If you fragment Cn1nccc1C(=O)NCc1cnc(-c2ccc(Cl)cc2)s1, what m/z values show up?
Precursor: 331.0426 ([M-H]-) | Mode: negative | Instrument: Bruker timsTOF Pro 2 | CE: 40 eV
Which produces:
strong (>30%): 111.9857 166.0441 193.9830 194.0378
medium (5-30%): 81.0456 105.0457 148.0512 167.0277 169.9847
weak (<5%): 217.0173
